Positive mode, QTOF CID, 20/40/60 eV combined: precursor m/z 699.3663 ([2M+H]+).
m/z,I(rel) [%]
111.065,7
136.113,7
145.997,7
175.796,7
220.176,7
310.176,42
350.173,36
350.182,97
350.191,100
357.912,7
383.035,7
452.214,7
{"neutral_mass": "349.1802", "formula": "C18H24FN3O3", "smiles": "CC(=O)NC1CCCN(C(=O)CN2CCOc3cccc(F)c3C2)C1"}
